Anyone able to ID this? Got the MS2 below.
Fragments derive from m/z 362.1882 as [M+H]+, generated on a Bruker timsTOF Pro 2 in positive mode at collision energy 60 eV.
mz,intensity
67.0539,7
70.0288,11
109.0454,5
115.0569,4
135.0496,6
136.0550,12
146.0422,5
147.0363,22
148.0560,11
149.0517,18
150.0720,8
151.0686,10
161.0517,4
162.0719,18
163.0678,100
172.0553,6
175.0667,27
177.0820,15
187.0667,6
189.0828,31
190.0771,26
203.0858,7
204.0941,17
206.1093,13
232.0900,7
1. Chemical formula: C19H24FN3O3
2. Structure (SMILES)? N#Cc1c(F)cccc1N1CCN(C(=O)CCOC2CCOCC2)CC1
